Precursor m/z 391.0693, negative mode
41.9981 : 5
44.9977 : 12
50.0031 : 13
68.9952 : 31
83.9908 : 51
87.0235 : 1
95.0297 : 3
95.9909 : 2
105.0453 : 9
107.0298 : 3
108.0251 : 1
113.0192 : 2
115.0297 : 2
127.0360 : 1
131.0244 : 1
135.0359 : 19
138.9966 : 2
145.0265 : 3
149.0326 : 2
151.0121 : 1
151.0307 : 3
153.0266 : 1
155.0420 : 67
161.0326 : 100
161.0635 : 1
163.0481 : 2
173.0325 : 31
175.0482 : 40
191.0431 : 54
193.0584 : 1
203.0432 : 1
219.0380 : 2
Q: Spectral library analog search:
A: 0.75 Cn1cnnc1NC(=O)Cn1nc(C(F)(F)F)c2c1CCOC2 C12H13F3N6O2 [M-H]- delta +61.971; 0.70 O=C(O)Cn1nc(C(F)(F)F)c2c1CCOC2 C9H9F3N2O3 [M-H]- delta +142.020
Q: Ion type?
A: [M+HCOO]-
Q: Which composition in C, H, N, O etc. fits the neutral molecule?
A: C13H13F3N4O2S
Q: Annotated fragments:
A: 161.0326 C6H4F3N2-; 155.0420 C7H5F2N2-; 83.9908 C3H2NS-
Q: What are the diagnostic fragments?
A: 41.9981 = cyanate
Q: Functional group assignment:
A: amide, pyrazole, thiazole, trifluoromethyl
Q: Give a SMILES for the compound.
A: O=C(Cn1nc(C(F)(F)F)c2c1CCOC2)NCc1nccs1
Q: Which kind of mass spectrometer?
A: Orbitrap ID-X
Q: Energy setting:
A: NCE 60
